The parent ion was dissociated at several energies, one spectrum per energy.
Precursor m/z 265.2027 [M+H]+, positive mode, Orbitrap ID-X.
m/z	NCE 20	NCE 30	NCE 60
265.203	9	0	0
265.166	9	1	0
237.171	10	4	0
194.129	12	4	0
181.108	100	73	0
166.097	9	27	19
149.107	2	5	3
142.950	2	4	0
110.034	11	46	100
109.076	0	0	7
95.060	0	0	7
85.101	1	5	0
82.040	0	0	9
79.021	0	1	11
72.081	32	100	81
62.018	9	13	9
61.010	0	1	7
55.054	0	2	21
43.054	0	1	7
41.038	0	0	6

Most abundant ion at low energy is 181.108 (C8H13N4O+); at high energy it is 110.034 (C4H4N3O+).
FRAGMENTS	237.171 C12H21N4O+, 194.129 C10H16N3O+, 181.108 C8H13N4O+, 110.034 C4H4N3O+, 72.081 C4H10N+, 55.054 C4H7+
FORMULA	C14H24N4O
SMILES	CC(C)CC(C)n1nccc1NC(=O)N1CC(C)C1
